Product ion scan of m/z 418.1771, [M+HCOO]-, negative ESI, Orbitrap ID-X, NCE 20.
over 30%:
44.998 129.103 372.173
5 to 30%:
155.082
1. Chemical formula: C20H24FN3O3
2. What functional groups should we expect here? amide, urea, benzene ring, aryl fluoride
3. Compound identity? 2-[({[3-(2-fluorophenoxy)phenyl]methyl}carbamoyl)amino]-N-propylpropanamide
4. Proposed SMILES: CCCNC(=O)C(C)NC(=O)NCc1cccc(Oc2ccccc2F)c1
